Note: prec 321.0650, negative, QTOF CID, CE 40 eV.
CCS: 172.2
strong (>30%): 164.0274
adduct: [M-H]-
formula: C15H15ClN2O4
rdbe: 9
groups: carboxylic acid, amide, benzene ring, indole, morpholine, aryl chloride
smiles: O1CCN(C(=O)c2c(Cl)c3ccccc3n2C)C(C(=O)O)C1
